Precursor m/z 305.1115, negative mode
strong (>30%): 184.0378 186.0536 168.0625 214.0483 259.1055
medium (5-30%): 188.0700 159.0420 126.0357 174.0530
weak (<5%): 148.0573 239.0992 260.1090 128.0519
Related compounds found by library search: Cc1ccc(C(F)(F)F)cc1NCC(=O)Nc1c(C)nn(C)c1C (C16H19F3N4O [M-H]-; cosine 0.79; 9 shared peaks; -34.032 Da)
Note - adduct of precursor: [M+HCOO]-
Neutral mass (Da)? 260.1136
Neutral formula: C12H15F3N2O
Assign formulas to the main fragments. 259.1055 C12H14F3N2O-; 214.0483 C10H7F3NO-; 186.0536 C9H7F3N-; 184.0378 C9H5F3N-; 168.0625 C9H8F2N-
Unsaturation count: 5
Detected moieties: amide, aniline nitrogen, benzene ring, trifluoromethyl
Structure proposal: c1ccc(C(F)(F)F)c(C)c1NCC(=O)NCC
Instrument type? Bruker timsTOF Pro 2
Energy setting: 40 eV
CCS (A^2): 162.4
